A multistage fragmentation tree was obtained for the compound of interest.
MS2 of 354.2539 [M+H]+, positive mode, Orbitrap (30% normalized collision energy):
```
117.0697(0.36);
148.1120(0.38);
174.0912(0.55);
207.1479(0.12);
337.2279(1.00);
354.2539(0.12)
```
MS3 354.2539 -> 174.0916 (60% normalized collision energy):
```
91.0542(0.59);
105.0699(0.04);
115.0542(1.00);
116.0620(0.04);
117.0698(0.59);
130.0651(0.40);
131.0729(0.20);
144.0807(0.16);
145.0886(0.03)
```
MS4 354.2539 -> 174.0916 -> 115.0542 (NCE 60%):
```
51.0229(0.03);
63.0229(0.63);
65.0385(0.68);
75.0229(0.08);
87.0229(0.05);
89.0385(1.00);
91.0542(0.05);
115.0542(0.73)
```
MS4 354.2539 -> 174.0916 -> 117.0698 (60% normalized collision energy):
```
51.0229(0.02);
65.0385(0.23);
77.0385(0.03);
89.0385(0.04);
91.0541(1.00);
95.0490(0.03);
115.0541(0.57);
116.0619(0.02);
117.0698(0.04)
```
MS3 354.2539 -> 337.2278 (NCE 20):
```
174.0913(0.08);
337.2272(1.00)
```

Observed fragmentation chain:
C22H32N3O+ -(C11H20N2)-> C11H12NO+ -(C2H5NO)-> C9H7+
C22H32N3O+ -(C11H20N2)-> C11H12NO+ -(C2H3NO)-> C9H9+
C22H32N3O+ -(H3N)-> C22H29N2O+
FORMULA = C22H31N3O
SMILES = CN(C(=O)NCC1(N)C2CC3CC(C2)CC1C3)C1Cc2ccccc2C1
